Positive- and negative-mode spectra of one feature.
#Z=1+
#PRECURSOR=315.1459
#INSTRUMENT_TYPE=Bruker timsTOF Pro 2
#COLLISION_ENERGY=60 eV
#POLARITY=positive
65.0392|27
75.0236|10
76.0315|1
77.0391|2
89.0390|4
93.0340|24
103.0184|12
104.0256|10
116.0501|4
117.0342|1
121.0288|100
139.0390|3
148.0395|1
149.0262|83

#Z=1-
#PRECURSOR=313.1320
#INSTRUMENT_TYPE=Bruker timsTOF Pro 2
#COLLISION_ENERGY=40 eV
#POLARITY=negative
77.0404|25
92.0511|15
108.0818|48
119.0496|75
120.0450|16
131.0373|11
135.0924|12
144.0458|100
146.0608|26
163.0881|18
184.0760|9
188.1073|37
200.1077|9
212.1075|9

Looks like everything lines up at 314.1386 from 315.1459 as [M+H]+, 314.1393 from 313.1320 as [M-H]- neutral.
Q: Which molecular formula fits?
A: C16H18N4O3
Q: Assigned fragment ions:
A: from the [M+H]+ precursor, 121.0288 C7H5O2+; 103.0184 C7H3O+; 93.0340 C6H5O+; 75.0236 C6H3+; 65.0392 C5H5+
Q: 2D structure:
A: O=C(O)c1ccc(C(=O)N2CCCC(Cn3ccnn3)C2)cc1
